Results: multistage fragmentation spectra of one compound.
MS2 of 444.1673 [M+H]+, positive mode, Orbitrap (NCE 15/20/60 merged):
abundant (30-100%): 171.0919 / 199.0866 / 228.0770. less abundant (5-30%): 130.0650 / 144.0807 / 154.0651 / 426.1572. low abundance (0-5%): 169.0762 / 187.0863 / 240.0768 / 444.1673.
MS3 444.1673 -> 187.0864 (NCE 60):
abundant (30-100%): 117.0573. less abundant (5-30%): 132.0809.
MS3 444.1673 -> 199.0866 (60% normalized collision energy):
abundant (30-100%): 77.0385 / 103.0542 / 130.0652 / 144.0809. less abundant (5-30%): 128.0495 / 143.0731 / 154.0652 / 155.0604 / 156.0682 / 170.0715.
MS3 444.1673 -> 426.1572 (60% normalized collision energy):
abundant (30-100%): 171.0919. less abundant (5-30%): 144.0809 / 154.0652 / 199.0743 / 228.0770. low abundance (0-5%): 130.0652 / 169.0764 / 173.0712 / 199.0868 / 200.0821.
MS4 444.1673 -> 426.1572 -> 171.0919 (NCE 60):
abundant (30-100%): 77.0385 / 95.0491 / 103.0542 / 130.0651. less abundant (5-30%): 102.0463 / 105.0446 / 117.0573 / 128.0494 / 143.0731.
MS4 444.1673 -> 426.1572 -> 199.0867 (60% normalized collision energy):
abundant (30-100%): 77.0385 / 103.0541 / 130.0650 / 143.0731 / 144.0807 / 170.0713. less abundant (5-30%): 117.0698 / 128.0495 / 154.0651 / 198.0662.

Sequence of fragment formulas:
C24H22N5O4+ -(C13H11N3O3)-> C11H11N2O+
C24H22N5O4+ -(C12H11N3O3)-> C12H11N2O+
C24H22N5O4+ -(H2O)-> C24H20N5O3+ -(C13H9N3O3)-> C11H11N2+
C24H22N5O4+ -(H2O)-> C24H20N5O3+ -(C12H9N3O2)-> C12H11N2O+
{"formula": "C24H21N5O4", "class": "Organoheterocyclic compounds > Diazanaphthalenes > Benzodiazines", "name": "BRD-K35234321-001-01-9", "smiles": "CC1C(=O)N2c3ccccc3C3(O)CC4C(=O)NC(C)(c5nc6ccccc6c(=O)n54)N1C23", "reported_from": "Aspergillus fumigatus"}
